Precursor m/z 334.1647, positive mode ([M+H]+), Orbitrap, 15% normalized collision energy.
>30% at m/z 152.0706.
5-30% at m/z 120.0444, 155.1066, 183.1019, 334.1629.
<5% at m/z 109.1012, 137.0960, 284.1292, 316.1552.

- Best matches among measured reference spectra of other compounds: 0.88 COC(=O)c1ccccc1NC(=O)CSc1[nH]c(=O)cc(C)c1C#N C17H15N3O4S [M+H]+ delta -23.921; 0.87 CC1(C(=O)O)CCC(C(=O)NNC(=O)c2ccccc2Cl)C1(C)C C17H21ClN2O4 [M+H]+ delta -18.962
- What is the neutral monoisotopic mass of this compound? 333.1576
- MolecularFormula: C18H23NO5
- Annotate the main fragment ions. 183.1019 C10H15O3+, 155.1066 C9H15O2+, 152.0706 C8H10NO2+, 120.0444 C7H6NO+
- Notes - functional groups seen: carboxylic acid, ester, amide, methoxy, benzene ring
- 2D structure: COC(=O)c1ccccc1NC(=O)C1CCC(C)(C(=O)O)C1(C)C
